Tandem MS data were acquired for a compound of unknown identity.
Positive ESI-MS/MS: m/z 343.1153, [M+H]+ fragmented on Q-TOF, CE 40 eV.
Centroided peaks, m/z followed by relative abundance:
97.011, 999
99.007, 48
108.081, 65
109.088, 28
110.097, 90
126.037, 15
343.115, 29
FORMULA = C15H22N2O3S2
NAME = N-{6-azaspiro[2.5]octan-1-yl}-2-methanesulfonyl-N-[(thiophen-3-yl)methyl]acetamide
SMILES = CS(=O)(=O)CC(=O)N(Cc1ccsc1)C1CC12CCNCC2
